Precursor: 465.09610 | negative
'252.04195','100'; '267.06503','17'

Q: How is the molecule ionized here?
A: [M+Cl]-
Q: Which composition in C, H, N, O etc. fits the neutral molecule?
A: C22H22O9
Q: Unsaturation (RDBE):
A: 12
Q: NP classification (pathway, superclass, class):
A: Shikimates and Phenylpropanoids / Isoflavonoids / Isoflavones
Q: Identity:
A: Ononin
Q: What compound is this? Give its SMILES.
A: COc1ccc(-c2coc3cc(OC4OC(CO)C(O)C(O)C4O)ccc3c2=O)cc1
Q: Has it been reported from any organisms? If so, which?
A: Trifolium pratense, Glycyrrhiza uralensis, Cicer arietinum and 55 more
Q: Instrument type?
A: Orbitrap ID-X
Q: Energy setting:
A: NCE 60%
